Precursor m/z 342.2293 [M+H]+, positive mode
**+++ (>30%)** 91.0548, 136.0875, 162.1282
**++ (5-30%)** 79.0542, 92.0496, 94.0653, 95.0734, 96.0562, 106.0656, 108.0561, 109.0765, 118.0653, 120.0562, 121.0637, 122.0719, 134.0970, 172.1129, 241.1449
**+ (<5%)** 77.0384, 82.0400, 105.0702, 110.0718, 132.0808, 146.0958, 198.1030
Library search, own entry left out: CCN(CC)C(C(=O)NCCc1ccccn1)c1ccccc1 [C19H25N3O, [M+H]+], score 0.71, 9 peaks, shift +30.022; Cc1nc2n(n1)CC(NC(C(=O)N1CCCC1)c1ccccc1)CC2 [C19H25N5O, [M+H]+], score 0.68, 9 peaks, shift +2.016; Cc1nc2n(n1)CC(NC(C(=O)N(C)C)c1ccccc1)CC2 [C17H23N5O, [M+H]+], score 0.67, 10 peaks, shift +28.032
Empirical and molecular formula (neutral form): C19H27N5O
Exercise: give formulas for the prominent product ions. 241.1449 C14H17N4+; 162.1282 C11H16N+; 136.0875 C7H10N3+; 134.0970 C9H12N+; 91.0548 C7H7+
Unsaturation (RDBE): 9
What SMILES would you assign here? CCN(CC)C(=O)C(c1ccccc1)N1CCC(c2nnc[nH]2)CC1
Annotated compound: N,N-diethyl-2-phenyl-2-[4-(4H-1,2,4-triazol-3-yl)piperidin-1-yl]acetamide
MS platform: Bruker timsTOF Pro 2
CE: 60 eV
CCS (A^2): 184.2
